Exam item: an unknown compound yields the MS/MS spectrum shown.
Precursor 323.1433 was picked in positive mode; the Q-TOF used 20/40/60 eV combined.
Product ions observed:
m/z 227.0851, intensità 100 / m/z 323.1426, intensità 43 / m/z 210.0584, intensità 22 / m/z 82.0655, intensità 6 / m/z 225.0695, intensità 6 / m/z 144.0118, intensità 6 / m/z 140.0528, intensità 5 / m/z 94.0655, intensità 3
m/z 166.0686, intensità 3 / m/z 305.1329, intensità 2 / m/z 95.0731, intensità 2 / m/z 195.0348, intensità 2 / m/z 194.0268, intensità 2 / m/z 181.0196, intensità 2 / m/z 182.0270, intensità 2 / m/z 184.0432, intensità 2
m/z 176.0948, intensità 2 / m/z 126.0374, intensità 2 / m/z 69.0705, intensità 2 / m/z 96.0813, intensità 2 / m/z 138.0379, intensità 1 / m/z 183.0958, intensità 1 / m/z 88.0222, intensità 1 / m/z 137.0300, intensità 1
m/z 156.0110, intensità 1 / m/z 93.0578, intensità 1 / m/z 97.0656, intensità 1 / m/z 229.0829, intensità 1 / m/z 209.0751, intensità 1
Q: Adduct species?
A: [M+H]+
Q: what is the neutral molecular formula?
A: C16H22N2O3S
Q: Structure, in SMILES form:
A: C1(c2nc(C)c(C(=O)O)s2)CCN(C(=O)CC2CCC2)CC1
Q: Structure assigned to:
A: 2-[1-(2-cyclobutylacetyl)piperidin-4-yl]-4-methyl-1,3-thiazole-5-carboxylic acid
